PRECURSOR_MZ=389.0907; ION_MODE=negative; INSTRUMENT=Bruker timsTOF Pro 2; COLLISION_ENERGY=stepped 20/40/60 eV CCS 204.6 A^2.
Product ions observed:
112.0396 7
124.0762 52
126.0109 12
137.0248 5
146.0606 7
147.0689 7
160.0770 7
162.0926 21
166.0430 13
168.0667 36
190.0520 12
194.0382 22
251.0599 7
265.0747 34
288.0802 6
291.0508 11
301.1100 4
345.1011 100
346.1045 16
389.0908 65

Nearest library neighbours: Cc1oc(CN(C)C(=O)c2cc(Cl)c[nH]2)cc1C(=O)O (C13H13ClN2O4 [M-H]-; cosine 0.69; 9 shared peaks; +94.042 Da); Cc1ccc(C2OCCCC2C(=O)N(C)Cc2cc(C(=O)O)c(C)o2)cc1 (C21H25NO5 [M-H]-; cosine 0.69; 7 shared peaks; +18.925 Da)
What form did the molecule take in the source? [M-H]-
neutral_monoisotopic_mass: 390.0982
Formula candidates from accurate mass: C19H19ClN2O5 (-0.7 ppm), C10H21ClF2N8S2 (-1.9 ppm), C19H22Cl2F2O2 (+3.8 ppm); 175 CHNOPSFCl formulas within 10 ppm
Provide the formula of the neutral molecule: C19H19ClN2O5
Structure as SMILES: Cc1oc(CN(C)C(=O)C2CCN(c3ccc(Cl)cc3)C2=O)cc1C(=O)O
